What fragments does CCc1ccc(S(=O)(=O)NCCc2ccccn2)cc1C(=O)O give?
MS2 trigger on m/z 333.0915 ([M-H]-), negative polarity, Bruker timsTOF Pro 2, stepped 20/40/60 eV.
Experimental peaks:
mz_array = [78.9723, 91.9805, 92.0500, 119.0609, 156.0123, 167.0168, 168.0251, 184.0419, 185.0396, 228.0336, 289.1017, 333.0915];
intensity_array = [4, 5, 74, 2, 2, 8, 13, 25, 17, 6, 100, 32];
